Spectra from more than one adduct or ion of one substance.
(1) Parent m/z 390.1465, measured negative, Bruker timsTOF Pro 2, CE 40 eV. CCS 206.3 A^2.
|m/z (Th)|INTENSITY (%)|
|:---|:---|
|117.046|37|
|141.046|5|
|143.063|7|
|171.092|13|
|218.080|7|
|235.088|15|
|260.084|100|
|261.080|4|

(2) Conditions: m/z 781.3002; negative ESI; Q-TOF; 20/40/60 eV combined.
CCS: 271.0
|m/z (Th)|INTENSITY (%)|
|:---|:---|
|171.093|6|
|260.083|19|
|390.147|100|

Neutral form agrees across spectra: 391.1538 from 390.1465 as [M-H]-; 391.1537 from 781.3002 as [2M-H]-.
{"formula": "C22H21N3O4", "fragments": "from the [2M-H]- precursor, 390.147 C22H20N3O4-, 260.083 C16H10N3O-", "smiles": "COc1ccccc1-c1nn(-c2ccccc2)cc1C(=O)N1CCC(C(=O)O)C1"}
